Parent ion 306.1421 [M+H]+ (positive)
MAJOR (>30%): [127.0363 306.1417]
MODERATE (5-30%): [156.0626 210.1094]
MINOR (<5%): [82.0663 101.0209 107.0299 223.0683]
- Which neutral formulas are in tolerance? C18H21ClFN (+0.6 ppm), C16H17F2N3O (+2.8 ppm), C8H21F2N5O3S (+4.9 ppm), C7H21ClFN7O3 (-9.9 ppm); 26 CHNOPSFCl formulas within 10 ppm
- Which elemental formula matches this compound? C16H17F2N3O
- Structure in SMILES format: Fc1cccc(F)c1CN1CCC(Oc2cnccn2)CC1
- Instrument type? Bruker timsTOF Pro 2
- Energy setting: stepped 20/40/60 eV
- CCS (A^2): 170.8
